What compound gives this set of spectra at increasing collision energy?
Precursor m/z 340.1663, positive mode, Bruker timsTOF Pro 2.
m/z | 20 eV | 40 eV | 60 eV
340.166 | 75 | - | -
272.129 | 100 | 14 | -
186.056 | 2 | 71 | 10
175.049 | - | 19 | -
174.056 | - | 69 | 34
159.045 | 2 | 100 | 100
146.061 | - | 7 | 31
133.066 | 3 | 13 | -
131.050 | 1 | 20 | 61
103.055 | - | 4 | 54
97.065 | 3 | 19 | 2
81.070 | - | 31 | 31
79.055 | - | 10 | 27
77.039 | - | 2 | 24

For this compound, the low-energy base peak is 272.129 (C16H18NO3+) and the high-energy base peak is 159.045 (C10H7O2+).
Which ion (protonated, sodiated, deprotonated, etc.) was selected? [M+H]+
Dominant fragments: 272.129 C16H18NO3+, 186.056 C11H8NO2+, 174.056 C10H8NO2+, 159.045 C10H7O2+, 146.061 C9H8NO+, 133.066 C9H9O+, 131.050 C9H7O+, 103.055 C8H7+
Neutral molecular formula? C19H21N3O3
Predicted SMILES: O=C(NCC1CCCC1O)c1oc2ccccc2c1Cn1cccn1
